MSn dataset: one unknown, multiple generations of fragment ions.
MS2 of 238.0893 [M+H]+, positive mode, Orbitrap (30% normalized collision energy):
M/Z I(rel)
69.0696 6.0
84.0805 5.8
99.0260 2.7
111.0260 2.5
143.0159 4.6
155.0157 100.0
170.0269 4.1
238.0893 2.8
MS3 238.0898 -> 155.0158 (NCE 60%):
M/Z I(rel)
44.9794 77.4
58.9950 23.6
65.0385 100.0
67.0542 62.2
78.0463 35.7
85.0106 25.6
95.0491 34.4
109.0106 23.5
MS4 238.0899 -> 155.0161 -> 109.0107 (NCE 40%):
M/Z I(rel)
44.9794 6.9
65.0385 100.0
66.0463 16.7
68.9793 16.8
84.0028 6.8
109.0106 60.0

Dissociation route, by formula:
C12H16NO2S+ -(C5H9N)-> C7H7O2S+ -(CH2O2)-> C6H5S+
- From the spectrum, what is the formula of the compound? C12H15NO2S
- Structure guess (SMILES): O=C(O)c1cc2c(s1)CN(C1CCCC1)C2
